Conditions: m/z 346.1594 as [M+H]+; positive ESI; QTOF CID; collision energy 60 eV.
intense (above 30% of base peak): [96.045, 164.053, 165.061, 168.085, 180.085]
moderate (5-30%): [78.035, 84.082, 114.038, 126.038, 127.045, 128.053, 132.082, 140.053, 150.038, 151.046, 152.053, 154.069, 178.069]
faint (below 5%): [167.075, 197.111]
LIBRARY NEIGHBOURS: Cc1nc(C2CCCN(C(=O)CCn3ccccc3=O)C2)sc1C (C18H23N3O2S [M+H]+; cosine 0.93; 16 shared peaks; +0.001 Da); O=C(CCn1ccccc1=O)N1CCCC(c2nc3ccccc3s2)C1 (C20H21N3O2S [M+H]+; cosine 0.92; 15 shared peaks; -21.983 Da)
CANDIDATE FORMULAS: C18H23N3O2S (+3.0 ppm), C15H27N3O2S2 (-6.8 ppm), C19H24NO3P (+7.9 ppm), C10H22ClF2N7O2 (+8.6 ppm); 58 CHNOPSFCl formulas within 10 ppm
FORMULA: C18H23N3O2S
FRAGMENTS: 180.085 C10H14NS+; 168.085 C9H14NS+; 165.061 C9H11NS+; 164.053 C9H10NS+; 151.046 C8H9NS+; 140.053 C7H10NS+; 126.038 C6H8NS+; 96.045 C5H6NO+
SMILES: C(=O)(CCn1ccccc1=O)N1CCCC(c2nc(CC)cs2)C1
